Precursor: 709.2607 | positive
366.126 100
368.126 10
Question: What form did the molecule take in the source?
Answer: [2M+Na]+
Question: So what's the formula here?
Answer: C18H21N3O2S
Question: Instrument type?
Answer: Bruker timsTOF Pro 2
Question: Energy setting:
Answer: 40 eV
Question: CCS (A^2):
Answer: 272.0
